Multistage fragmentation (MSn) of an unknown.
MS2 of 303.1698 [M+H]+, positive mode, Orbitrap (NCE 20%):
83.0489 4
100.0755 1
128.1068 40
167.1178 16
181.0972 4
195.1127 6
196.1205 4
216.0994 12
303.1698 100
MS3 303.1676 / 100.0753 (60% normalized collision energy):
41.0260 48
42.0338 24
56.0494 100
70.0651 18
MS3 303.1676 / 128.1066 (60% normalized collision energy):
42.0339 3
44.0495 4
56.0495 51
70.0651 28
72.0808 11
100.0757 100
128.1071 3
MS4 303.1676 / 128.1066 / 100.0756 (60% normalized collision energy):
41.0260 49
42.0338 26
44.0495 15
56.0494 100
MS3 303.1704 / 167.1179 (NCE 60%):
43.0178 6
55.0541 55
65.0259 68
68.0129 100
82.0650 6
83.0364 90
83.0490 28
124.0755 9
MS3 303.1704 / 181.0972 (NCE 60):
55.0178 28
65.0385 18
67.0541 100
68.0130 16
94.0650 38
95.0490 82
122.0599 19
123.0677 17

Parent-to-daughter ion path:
C17H23N2O3+, minus C8H8O2 gives C9H15N2O+
C17H23N2O3+, minus C8H10O gives C9H13N2O2+
Formula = C17H22N2O3
Smiles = Cc1ccccc1OCC(=O)NN=C1CC(=O)CC(C)(C)C1
